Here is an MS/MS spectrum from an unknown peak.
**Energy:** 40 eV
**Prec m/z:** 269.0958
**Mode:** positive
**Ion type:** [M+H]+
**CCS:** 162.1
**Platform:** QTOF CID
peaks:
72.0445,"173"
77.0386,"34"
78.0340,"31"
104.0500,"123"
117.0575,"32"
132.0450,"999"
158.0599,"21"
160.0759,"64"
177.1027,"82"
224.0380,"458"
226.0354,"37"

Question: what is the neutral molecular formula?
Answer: C12H16N2O3S
Question: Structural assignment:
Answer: CN(C)C(=O)c1ccc(N2CCCS2(=O)=O)cc1
